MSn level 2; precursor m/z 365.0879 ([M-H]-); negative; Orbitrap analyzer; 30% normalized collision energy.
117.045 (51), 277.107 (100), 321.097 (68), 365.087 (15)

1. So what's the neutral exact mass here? 366.0964
2. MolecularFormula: C18H14N4O5
3. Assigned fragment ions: 321.097 C17H13N4O3-, 277.107 C16H13N4O-
4. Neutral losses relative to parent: CO2 (carbon dioxide) to 321.097
5. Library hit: 5-))2-(4-Carboxyanilino)pyrimidin-4-yl(amino(-2-hydroxybenzoic acid
6. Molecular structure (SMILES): O=C(O)c1ccc(Nc2nccc(Nc3ccc(O)c(C(=O)O)c3)n2)cc1
